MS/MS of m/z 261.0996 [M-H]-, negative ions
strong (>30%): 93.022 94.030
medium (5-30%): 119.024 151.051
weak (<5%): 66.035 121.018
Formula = C12H14N4O3
Smiles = c1cc(C(=O)N(C)C(C)c2nc(C)no2)ncc1O
Instrument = Bruker timsTOF Pro 2
Collision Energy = 60 eV
Ccs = 165.6
